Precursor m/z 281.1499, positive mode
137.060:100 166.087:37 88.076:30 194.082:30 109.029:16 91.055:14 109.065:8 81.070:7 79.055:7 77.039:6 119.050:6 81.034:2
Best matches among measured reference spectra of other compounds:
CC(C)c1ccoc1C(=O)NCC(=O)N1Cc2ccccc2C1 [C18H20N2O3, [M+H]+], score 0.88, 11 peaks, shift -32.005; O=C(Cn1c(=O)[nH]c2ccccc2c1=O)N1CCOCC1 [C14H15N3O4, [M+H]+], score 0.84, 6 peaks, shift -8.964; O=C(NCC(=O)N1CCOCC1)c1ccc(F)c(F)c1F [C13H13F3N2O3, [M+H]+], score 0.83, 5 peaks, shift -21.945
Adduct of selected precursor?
[M+H]+
neutral_monoisotopic_mass:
280.1423
From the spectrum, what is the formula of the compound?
C14H20N2O4
Precursor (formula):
C14H21N2O4+
Mass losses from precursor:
C4H9NO (morpholine) to 194.082
Report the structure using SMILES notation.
CC(C)c1ccoc1C(=O)NCC(=O)N1CCOCC1
Can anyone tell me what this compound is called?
N-[2-(morpholin-4-yl)-2-oxoethyl]-3-(propan-2-yl)furan-2-carboxamide
MS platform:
Bruker timsTOF Pro 2
Collision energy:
stepped 20/40/60 eV
CCS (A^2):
169.0
